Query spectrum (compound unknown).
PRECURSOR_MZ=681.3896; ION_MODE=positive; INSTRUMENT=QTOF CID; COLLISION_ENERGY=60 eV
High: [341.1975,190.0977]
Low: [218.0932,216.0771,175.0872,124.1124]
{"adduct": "[2M+H]+", "precursor_ion": "C38H49N8O4+", "fragments": "341.1975 C19H25N4O2+; 218.0932 C11H12N3O2+; 216.0771 C11H10N3O2+; 190.0977 C10H12N3O+; 175.0872 C10H11N2O+; 124.1124 C8H14N+", "formula": "C19H24N4O2", "rdbe": "10", "groups": "secondary amine, pyridine, pyrrolidine", "name": "rac-8-{5-[(3aR,7aS)-octahydro-1H-indol-3a-yl]-1,2,4-oxadiazol-3-yl}-5-methyl-1,2,3,7-tetrahydroindolizin-7-one", "smiles": "Cc1cc(=O)c(-c2noc(C34CCCCC3NCC4)n2)c2n1CCC2"}
